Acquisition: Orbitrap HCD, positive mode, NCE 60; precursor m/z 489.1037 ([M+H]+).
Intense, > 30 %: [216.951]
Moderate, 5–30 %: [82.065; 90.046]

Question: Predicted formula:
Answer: C23H25IN2O2
Question: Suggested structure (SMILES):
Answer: O=C1CCC(c2ccccc2)(C2CCN(Cc3ccc(I)cc3)CC2)C(=O)N1
Question: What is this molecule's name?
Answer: mAChR-IN-1
